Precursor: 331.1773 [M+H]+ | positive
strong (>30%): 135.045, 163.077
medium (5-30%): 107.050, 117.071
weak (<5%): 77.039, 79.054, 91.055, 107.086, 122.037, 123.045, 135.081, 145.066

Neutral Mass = 330.1692
Formula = C17H22N4O3
Smiles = O1CCCOc2c(CN3CC(OC)C(c4c[nH]nn4)C3)cccc21
Name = 4-[(3S,4S)-1-[(3,4-dihydro-2H-1,5-benzodioxepin-6-yl)methyl]-4-methoxypyrrolidin-3-yl]-1H-1,2,3-triazole
Instrument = Bruker timsTOF Pro 2
Collision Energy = 40 eV
Ccs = 176.2
